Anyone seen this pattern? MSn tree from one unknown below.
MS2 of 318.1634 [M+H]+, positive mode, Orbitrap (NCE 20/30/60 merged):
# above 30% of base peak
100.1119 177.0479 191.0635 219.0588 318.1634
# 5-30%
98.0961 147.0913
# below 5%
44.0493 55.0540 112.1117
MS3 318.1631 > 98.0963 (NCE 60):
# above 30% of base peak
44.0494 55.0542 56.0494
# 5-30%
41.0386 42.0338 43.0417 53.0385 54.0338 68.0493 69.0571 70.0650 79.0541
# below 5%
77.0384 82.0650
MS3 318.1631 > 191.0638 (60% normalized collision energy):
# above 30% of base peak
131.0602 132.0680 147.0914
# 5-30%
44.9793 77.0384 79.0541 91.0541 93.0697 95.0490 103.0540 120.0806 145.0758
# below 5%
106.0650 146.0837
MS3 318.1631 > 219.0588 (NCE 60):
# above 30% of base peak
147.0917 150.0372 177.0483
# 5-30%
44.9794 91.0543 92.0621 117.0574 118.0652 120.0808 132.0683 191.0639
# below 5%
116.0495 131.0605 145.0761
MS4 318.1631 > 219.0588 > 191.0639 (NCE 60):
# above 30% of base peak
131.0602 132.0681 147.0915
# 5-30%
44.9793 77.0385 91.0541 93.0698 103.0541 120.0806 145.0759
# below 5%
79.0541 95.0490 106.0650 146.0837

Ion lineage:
C17H24N3OS+ -(C11H12N2OS)-> C6H12N+
C17H24N3OS+ -(C7H13NO)-> C10H11N2S+
C17H24N3OS+ -(C6H13N)-> C11H11N2OS+ -(CO)-> C10H11N2S+
Determine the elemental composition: C17H23N3OS. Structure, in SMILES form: C1CCCN(C(=O)CSc2nc3cc(C)c(C)cc3[nH]2)CC1. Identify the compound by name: 2-(1-azepanyl)-2-oxoethyl 5,6-dimethyl-1H-benzimidazol-2-yl sulfide.
